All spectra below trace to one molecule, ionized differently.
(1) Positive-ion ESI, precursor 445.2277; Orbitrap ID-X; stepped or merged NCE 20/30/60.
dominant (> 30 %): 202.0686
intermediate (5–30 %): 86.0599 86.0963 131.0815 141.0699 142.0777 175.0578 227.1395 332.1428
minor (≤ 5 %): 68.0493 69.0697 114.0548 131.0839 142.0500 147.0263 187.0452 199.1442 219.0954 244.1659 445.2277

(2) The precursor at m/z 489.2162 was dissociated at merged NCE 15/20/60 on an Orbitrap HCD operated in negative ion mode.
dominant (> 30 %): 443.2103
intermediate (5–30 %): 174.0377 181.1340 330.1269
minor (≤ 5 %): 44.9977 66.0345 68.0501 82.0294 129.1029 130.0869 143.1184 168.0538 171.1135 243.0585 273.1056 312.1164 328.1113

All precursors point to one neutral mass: 444.2204 from 445.2277 as [M+H]+; 444.2180 from 489.2162 as [M+HCOO]-.
{"formula": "C23H32N4O3S", "fragments": "from the [M+H]+ precursor, 332.1428 C17H22N3O2S+, 202.0686 C12H12NS+, 131.0815 C5H11N2O2+, 86.0963 C5H12N+, 86.0599 C4H8NO+", "name": "E3 ligase Ligand 1A", "smiles": "Cc1ncsc1-c1ccc(C(C)NC(=O)C2CC(O)CN2C(=O)C(N)C(C)(C)C)cc1"}
